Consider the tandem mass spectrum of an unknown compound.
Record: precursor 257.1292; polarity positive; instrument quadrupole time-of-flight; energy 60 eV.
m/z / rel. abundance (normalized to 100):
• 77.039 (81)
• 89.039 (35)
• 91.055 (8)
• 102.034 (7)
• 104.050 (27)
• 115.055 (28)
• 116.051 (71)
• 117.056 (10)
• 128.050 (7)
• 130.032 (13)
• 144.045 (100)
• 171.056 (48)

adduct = [M+H]+
formula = C15H16N2O2
groups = carboxylic acid, benzene ring, pyrazole
smiles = O=C(O)c1cnn(C2CCCC2)c1-c1ccccc1
name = 1-cyclopentyl-5-phenyl-1H-pyrazole-4-carboxylic acid
